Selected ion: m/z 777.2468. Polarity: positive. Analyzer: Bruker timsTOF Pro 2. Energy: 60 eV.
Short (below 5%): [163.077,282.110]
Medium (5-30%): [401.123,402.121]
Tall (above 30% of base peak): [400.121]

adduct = [2M+Na]+
formula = C19H23NO5S
groups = amide; sulfone; benzene ring; furan
smiles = c1cc(OCCC)ccc1C(=O)N(Cc1ccco1)C1CCS(=O)(=O)C1
